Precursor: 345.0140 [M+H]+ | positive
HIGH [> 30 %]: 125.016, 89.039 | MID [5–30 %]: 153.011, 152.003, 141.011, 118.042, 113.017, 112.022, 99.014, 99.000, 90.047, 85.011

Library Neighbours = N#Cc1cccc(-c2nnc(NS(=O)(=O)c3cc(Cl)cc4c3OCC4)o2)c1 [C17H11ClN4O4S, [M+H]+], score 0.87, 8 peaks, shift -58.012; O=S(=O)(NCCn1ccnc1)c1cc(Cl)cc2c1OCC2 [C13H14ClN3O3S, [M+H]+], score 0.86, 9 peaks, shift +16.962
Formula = C13H13ClN2O3S2
Name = 5-chloro-N-[2-(1,3-thiazol-4-yl)ethyl]-2,3-dihydro-1-benzofuran-7-sulfonamide
Smiles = O=S(=O)(NCCc1cscn1)c1cc(Cl)cc2c1OCC2
Instrument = Bruker timsTOF Pro 2
Collision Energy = 60 eV
Ccs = 175.5
